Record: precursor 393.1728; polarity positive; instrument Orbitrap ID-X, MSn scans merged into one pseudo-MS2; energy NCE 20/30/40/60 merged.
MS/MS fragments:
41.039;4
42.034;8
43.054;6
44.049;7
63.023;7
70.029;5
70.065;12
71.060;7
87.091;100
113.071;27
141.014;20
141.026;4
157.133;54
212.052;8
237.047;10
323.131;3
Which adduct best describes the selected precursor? [M+H]+. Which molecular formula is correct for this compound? C19H22F2N4O3. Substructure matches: amide; urea; benzene ring; piperazine; aryl fluoride. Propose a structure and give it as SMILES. c1cc(-c2cc(CNC(=O)N3CCN(C(=O)C(C)C)CC3)no2)c(F)cc1F.
